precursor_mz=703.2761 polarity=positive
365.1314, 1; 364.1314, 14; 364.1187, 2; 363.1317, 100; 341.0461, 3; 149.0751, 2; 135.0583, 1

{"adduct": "[2M+Na]+", "formula": "C19H20N2O4", "fragments": "363.1317 C19H20N2NaO4+", "smiles": "C1CC2(CN(C(=O)c3ccoc3CC(N)=O)CCO2)c2ccccc21", "instrument": "Bruker timsTOF Pro 2", "collision_energy": "60 eV", "ccs": "255.9"}
